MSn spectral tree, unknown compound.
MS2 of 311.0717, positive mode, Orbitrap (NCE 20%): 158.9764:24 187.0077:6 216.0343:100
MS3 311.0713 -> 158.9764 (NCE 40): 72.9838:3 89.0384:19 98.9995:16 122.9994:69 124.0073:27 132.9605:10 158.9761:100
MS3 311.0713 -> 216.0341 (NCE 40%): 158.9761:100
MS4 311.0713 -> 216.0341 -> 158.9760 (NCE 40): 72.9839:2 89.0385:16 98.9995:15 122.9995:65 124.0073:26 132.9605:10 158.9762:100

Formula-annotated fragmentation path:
C15H17Cl2N2O+ -(C8H12N2O)-> C7H5Cl2+
C15H17Cl2N2O+ -(C5H5NO)-> C10H12Cl2N+ -(C3H7N)-> C7H5Cl2+
ADDUCT: [M+H]+
FORMULA: C15H16Cl2N2O
SMILES: c1(Cl)ccc(CNCC(C)Oc2ccccn2)cc1Cl
